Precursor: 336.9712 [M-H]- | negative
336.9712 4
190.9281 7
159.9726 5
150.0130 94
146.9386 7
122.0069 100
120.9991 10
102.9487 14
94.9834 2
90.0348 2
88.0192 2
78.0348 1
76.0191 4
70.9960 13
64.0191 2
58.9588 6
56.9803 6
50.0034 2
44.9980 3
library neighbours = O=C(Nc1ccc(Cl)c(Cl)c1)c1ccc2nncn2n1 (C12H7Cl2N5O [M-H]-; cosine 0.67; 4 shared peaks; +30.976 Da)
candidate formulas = C17H4F2N2S2 (+0.2 ppm), C13HF3N2O6 (-0.6 ppm), C13H8Cl2N4OS (-3.3 ppm), C9H11N2O6PS2 (-3.4 ppm), C19H5ClF2S (+4.8 ppm); 52 CHNOPSFCl formulas within 5 ppm
formula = C13H8Cl2N4OS
fragments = 159.9726 C6H4Cl2N-, 150.0130 C6H4N3S-
name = BTdCPU
smiles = O=C(Nc1ccc(Cl)c(Cl)c1)Nc1ccc2nnsc2c1
instrument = Orbitrap ID-X, MSn scans merged into one pseudo-MS2
collision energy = NCE 15/20/40/60 merged
